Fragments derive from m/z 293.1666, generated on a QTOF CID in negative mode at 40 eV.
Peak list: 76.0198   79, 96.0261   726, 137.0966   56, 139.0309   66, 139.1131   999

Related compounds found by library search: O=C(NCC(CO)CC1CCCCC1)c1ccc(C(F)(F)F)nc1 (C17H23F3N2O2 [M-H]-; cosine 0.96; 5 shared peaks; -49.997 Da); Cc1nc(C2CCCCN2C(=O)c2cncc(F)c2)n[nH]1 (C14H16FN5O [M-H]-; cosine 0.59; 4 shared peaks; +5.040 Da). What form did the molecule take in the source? [M-H]-. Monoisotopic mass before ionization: 294.1744. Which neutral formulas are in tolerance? C11H24ClFN6 (+1.3 ppm), C16H23FN2O2 (-1.6 ppm), C13H24F2N2O3 (-5.5 ppm), C14H28FO3P (-7.3 ppm); 15 CHNOPSFCl formulas within 10 ppm. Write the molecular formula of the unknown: C16H23FN2O2. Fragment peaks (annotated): 139.1131 C9H15O-; 139.0309 C6H4FN2O-; 137.0966 C9H13O-; 96.0261 C5H3FN-; 76.0198 C5H2N-. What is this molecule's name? N-[2-(cyclohexylmethyl)-3-hydroxypropyl]-5-fluoropyridine-3-carboxamide. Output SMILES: c1c(F)cncc1C(=O)NCC(CO)CC1CCCCC1.
